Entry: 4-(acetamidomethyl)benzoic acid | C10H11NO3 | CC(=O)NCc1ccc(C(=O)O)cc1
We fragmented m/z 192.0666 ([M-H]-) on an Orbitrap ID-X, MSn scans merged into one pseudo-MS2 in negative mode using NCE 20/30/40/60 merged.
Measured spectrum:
{"mzs": [41.0030,41.9981,58.0293,104.0504,132.0452,146.0607,148.0763,192.0661],
 "intensities": [2,15,40,5,5,2,100,15]}
